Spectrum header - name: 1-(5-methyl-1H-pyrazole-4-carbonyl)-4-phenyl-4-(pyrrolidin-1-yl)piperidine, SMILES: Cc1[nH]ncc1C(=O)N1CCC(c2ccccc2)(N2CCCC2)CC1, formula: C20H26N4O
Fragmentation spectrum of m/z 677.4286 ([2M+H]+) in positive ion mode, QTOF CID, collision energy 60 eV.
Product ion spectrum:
+ (0-5%): 134.0351
++ (5-30%): 84.0807 138.0671
+++ (30-100%): 109.0383 268.1445
CCS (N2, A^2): 261.8
